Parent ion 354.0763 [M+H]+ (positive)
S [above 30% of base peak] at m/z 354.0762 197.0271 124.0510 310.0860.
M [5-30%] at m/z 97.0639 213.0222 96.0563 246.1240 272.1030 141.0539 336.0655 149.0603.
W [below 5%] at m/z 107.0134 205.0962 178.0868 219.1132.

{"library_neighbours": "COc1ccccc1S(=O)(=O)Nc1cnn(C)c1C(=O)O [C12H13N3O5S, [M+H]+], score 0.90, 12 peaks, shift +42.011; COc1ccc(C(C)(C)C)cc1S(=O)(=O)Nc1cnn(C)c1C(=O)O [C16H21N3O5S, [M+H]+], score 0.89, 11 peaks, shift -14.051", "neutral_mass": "353.0682", "formula": "C14H15N3O6S", "fragments": "336.0655 C14H14N3O5S+; 310.0860 C13H16N3O4S+; 213.0222 C9H9O4S+; 197.0271 C9H9O3S+; 149.0603 C9H9O2+; 124.0510 C5H6N3O+; 107.0134 C6H3O2+; 96.0563 C4H6N3+", "smiles": "Cn1ncc(NS(=O)(=O)c2cccc3c2OCCCO3)c1C(=O)O", "instrument": "Bruker timsTOF Pro 2", "collision_energy": "20 eV", "ccs": "178.8"}
